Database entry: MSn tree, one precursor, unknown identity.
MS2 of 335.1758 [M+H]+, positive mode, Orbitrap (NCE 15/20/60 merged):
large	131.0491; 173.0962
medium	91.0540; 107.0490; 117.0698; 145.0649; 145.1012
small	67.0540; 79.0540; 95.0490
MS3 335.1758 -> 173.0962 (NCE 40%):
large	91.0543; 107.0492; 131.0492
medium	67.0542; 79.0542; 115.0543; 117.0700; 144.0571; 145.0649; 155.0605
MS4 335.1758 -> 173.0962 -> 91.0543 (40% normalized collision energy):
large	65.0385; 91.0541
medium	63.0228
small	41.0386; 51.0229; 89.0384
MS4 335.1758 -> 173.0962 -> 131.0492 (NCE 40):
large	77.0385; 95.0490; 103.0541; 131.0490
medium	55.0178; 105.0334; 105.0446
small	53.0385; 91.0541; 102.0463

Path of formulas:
C21H23N2O2+ -(C9H10N2O)-> C12H13O+ -(C5H6O)-> C7H7+
C21H23N2O2+ -(C9H10N2O)-> C12H13O+ -(C3H6)-> C9H7O+
FORMULA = C21H22N2O2
SMILES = N#Cc1ccc(OCCNC2CC3(CCC3)Oc3ccccc32)cc1
